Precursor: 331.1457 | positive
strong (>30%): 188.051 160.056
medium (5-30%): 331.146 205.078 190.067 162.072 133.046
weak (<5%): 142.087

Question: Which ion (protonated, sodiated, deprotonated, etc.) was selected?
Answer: [M+H]+
Question: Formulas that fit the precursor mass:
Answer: C19H23O3P (-0.2 ppm), C18H19FN2O3 (+1.4 ppm), C18H22ClF3 (+6.7 ppm), C26H18 (-7.4 ppm); 57 CHNOPSFCl formulas within 10 ppm
Question: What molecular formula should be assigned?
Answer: C18H19FN2O3
Question: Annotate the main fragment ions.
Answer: 190.067 C11H9FNO+, 188.051 C11H7FNO+, 160.056 C10H7FN+
Question: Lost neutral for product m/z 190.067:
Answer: C7H11NO2
Question: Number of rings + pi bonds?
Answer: 10
Question: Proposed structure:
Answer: C1CC(NC(=O)c2cc3ccc(F)cc3nc2C)CCC1C(=O)O
Question: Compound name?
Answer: 4-(7-fluoro-2-methylquinoline-3-amido)cyclohexane-1-carboxylic acid
Question: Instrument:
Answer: Bruker timsTOF Pro 2
Question: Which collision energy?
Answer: 40 eV
Question: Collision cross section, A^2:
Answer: 183.6
